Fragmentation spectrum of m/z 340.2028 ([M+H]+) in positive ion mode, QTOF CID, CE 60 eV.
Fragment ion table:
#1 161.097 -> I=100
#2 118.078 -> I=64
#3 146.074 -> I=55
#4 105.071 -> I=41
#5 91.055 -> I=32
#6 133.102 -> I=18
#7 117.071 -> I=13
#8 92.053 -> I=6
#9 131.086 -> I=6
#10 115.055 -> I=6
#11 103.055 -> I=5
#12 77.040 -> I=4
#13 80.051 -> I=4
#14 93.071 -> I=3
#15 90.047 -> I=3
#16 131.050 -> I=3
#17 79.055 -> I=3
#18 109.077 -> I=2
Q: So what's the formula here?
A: C20H25N3O2
Q: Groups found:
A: amide, benzene ring, pyridine
Q: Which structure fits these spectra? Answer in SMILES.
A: CC(C)(C)c1ccc(C(=O)NCCC(=O)NCc2ccncc2)cc1
Q: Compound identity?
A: 3-[(4-tert-butylphenyl)formamido]-N-[(pyridin-4-yl)methyl]propanamide
